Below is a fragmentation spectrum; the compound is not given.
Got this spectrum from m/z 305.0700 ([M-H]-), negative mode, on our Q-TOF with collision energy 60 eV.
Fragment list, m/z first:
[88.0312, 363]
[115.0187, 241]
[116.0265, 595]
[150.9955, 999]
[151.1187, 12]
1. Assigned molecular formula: C15H15ClN2O3
2. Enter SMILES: CC1NC(=O)CCC1NC(=O)c1c(Cl)oc2ccccc12
